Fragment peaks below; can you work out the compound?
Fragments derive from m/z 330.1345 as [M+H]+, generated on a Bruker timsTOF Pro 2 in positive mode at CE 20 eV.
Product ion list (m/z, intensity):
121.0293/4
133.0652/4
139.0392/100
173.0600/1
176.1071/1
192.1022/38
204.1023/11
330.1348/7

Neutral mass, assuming [M+H]+: 330.1345 - 1.0073 = 329.1272 Da.
44 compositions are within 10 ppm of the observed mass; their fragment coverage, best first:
C11H19N7O3S +0.7 ppm, 100%
C9H21F2N7S2 +1.3 ppm, 100%
C11H17ClFN9 -2.2 ppm, 100%
C18H19NO5 +2.7 ppm, 100%
Coverage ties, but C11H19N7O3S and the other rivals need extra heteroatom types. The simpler C18H19NO5 is right (+2.7 ppm; RDBE 10).
Fragment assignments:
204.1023 C12H14NO2+, loss of C6H6O3
192.1022 C11H14NO2+, loss of C7H6O3
139.0392 C7H7O3+, loss of C11H13NO2
133.0652 C9H9O+, loss of C9H11NO4
121.0293 C7H5O2+, loss of C11H15NO3
Fragment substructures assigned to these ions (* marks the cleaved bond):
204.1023 *CN(C)C(=O)Cc1ccc2c(c1)CCO2
192.1022 *N(C)C(=O)Cc1ccc2c(c1)CCO2
139.0392 *Cc1cc(C(=O)O)c(C)o1
133.0652 *Cc1ccc2c(c1)CCO2
The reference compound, O1CCc2cc(CC(=O)N(C)Cc3cc(C(=O)O)c(C)o3)ccc21, has the formula C18H19NO5.
